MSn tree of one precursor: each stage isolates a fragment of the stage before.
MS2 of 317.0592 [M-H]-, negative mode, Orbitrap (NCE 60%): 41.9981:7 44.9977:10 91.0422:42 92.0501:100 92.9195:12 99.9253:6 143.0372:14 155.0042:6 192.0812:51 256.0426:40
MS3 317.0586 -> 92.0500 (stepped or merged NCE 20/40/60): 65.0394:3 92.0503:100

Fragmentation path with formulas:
C15H13N2O4S- -(C9H7NO4S)-> C6H6N-
Molecular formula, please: C15H14N2O4S
Can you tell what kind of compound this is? Cinnamic acids and derivatives
Putative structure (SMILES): C(=Cc1cccc(S(=O)(=O)Nc2ccccc2)c1)C(=O)NO
Putative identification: Belinostat
